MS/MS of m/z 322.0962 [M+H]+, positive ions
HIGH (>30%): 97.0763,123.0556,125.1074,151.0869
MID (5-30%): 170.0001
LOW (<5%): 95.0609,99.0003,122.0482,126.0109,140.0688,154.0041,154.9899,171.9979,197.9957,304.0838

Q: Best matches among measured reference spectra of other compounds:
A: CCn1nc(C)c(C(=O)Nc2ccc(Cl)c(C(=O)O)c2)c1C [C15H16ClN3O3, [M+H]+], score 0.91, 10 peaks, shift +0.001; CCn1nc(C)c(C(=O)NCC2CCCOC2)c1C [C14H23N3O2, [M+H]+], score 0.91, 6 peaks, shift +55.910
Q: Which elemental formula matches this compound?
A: C15H16ClN3O3
Q: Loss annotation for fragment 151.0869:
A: C7H6ClNO2
Q: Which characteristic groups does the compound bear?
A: carboxylic acid, amide, benzene ring, pyrazole, aryl chloride
Q: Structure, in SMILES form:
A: C(=O)(O)c1cc(Cl)cc(NC(=O)c2c(C)nn(CC)c2C)c1
Q: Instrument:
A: Bruker timsTOF Pro 2
Q: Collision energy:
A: 40 eV
Q: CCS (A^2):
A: 175.7
